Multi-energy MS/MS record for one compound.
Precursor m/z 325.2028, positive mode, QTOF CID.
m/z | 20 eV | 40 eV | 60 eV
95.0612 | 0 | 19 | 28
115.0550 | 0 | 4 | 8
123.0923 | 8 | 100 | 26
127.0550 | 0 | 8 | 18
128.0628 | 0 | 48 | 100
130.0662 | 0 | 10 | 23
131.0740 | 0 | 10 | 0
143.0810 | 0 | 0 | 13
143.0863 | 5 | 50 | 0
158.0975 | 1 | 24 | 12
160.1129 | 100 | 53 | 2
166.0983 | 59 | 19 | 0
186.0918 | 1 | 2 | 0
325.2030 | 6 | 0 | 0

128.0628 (C10H8+) becomes the base peak at high energy, while 160.1129 (C11H14N+) holds that role at low energy.
1. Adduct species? [M+H]+
2. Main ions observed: 166.0983 C8H12N3O+, 160.1129 C11H14N+, 158.0975 C11H12N+, 143.0863 C11H11+, 130.0662 C9H8N+, 128.0628 C10H8+, 127.0550 C10H7+, 123.0923 C7H11N2+
3. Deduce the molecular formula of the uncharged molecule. C19H24N4O
4. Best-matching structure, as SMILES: Cc1cc(CC(C)NC(=O)N2Cc3ccccc3C3(CC3)C2)n[nH]1
